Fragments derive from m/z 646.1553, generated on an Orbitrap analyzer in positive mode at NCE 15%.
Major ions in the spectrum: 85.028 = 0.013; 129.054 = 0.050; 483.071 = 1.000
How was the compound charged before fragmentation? [M+NH4]+
Possible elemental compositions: C33H24O13 (-0.3 ppm), C22H34ClN4O9PS2 (+3.4 ppm), C21H25ClF4N8O6S (-4.4 ppm), C18H28F4N6O10S2 (-4.7 ppm); 583 CHNOPSFCl formulas within 5 ppm
Formula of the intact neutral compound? C33H24O13
Name: Edgeworoside A
Can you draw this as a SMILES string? CC1OC(Oc2ccc3ccc(=O)oc3c2-c2c(O)ccc3cc(Oc4ccc5ccc(=O)oc5c4)c(=O)oc23)C(O)C(O)C1O
